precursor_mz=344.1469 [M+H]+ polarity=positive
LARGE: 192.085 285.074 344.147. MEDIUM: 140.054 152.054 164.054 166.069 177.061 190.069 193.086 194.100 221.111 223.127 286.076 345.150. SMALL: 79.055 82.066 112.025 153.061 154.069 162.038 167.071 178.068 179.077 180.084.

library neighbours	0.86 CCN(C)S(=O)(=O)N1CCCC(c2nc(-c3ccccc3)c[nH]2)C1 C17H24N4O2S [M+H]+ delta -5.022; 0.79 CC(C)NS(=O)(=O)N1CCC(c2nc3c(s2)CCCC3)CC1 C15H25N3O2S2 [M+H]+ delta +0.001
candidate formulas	C12H26FN3O3S2 (-1.0 ppm), C15H25N3O2S2 (+2.3 ppm), C17H26ClNO2S (+6.8 ppm), C23H18FNO (+6.9 ppm), C14H24F3NO3S (-9.5 ppm); 55 CHNOPSFCl formulas within 10 ppm
formula	C15H25N3O2S2
smiles	C1(c2nc3c(s2)CCCC3)CCCN(S(=O)(=O)NC(C)C)C1
name	N-(propan-2-yl)-3-(4,5,6,7-tetrahydro-1,3-benzothiazol-2-yl)piperidine-1-sulfonamide
instrument	Bruker timsTOF Pro 2
collision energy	20/40/60 eV combined
ccs	176.1
